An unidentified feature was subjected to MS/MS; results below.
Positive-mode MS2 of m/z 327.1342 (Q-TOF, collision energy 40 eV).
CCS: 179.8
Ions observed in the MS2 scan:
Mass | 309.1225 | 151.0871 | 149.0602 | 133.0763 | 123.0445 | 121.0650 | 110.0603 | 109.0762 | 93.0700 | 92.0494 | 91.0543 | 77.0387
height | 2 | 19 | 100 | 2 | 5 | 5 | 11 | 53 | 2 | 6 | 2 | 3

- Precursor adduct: [M+H]+
- Write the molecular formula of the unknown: C18H18N2O4
- Molecular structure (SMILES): C1COc2ccc(CC(=O)Nc3cccc(NC(C)=O)c3)cc2O1
